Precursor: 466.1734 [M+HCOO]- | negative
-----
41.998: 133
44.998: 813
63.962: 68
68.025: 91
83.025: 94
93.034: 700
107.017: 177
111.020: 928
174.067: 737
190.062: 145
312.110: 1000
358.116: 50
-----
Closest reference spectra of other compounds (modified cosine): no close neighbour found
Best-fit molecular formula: C22H23N5O4
Exercise: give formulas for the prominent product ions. 312.110 C15H14N5O3-, 174.067 C9H8N3O-, 111.020 C4H3N2O2-, 93.034 C6H5O-, 83.025 C3H3N2O-, 68.025 C2H2N3-, 44.998 CHO2-, 41.998 CNO-
Present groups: amide, carbamate, benzene ring
Inferred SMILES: O=C(NCC(=O)N1CC(n2cc(COc3ccccc3)nn2)C1)OCc1ccccc1
MS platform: Orbitrap ID-X
Collision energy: stepped or merged NCE 15/20/60
